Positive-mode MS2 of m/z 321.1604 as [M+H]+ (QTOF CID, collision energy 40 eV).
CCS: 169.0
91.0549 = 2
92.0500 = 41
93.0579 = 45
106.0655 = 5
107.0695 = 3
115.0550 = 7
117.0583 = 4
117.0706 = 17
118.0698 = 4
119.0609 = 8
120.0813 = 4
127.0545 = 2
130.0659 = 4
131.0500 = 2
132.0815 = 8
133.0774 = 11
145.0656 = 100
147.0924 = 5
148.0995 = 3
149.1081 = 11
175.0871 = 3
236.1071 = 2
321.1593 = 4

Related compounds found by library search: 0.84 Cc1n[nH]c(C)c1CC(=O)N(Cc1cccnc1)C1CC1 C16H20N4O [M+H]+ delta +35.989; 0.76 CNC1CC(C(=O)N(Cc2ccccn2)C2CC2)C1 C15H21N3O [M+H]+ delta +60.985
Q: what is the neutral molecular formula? C20H20N2O2
PRECURSOR_FORMULA: C20H21N2O2+
Exam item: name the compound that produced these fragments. 2-(1-benzofuran-2-yl)-N-cyclopropyl-N-[(pyridin-3-yl)methyl]propanamide
Write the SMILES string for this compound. CC(C(=O)N(Cc1cccnc1)C1CC1)c1cc2ccccc2o1
